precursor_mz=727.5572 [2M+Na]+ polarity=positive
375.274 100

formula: C19H36N4O2
fragments: 375.274 C19H36N4NaO2+
instrument: Bruker timsTOF Pro 2
collision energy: 40 eV
ccs: 289.0
